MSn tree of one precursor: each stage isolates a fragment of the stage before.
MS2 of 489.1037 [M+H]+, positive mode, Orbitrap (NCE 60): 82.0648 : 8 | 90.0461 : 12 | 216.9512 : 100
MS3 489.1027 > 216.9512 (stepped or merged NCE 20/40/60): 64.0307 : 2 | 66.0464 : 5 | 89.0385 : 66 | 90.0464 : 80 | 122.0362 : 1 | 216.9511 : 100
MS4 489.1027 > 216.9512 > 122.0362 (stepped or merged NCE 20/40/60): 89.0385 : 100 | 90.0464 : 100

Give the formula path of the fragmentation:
C23H26IN2O2+ -(C16H20N2O2)-> C7H6I+
Q: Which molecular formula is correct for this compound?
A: C23H25IN2O2
Q: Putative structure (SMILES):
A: O=C1CCC(c2ccccc2)(C2CCN(Cc3ccc(I)cc3)CC2)C(=O)N1
Q: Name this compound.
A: mAChR-IN-1
